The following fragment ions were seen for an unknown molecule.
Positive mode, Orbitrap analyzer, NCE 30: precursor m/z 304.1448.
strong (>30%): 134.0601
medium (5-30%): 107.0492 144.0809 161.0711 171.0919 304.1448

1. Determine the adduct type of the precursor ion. [M+H]+
2. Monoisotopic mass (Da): 303.1372
3. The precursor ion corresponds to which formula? C19H18N3O+
4. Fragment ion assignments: 171.0919 C11H11N2+; 161.0711 C9H9N2O+; 144.0809 C10H10N+; 134.0601 C8H8NO+; 107.0492 C7H7O+
5. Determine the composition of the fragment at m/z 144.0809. C10H10N+
6. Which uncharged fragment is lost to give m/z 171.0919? C8H7NO
7. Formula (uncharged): C19H17N3O
8. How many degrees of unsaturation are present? 13
9. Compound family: Organoheterocyclic compounds > Indoles and derivatives > Pyridoindoles
10. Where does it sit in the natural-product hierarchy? Alkaloids / Anthranilic acid alkaloids
11. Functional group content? lactam, aniline nitrogen, benzene ring, indole
12. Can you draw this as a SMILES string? c12ccccc1c1c([nH]2)C2N(CC1)C(=O)c1ccccc1N2C
13. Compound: Evodiamine
14. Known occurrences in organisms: Tetradium ruticarpum, Zanthoxylum rhetsum
